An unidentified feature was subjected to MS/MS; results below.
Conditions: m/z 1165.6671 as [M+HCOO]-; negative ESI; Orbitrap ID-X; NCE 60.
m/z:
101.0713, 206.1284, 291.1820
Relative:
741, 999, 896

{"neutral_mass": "1120.6698", "precursor_ion": "C63H85N14O8-", "formula": "C62H84N14O6", "rdbe": "28", "groups": "amide; lactam; secondary amine; benzene ring; pyrrolidine", "smiles": "c1ccc(C(NC(=O)C2CCC3CCCCC(NC(=O)C(C)NC)C(=O)N32)c2cn(CCCCc3ccc(CCCCn4cc(C(NC(=O)C5CCC6CCCCC(NC(=O)C(C)NC)C(=O)N65)c5ccccc5)nn4)cc3)nn2)cc1"}
